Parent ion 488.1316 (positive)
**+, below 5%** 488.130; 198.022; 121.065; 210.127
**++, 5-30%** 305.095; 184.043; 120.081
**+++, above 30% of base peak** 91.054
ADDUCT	[M+H]+
CANDIDATE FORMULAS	C31H21NO3S (+0.2 ppm), C23H25N3O5S2 (+1.6 ppm), C17H28F6NO2PS2 (+8.2 ppm); 384 CHNOPSFCl formulas within 10 ppm
FORMULA	C23H25N3O5S2
SMILES	Cc1ccc(S(=O)(=O)NCc2ccccc2)cc1C(=O)NC(C)c1ccc(S(N)(=O)=O)cc1
INSTRUMENT	Bruker timsTOF Pro 2
COLLISION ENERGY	20/40/60 eV combined
CCS	212.0
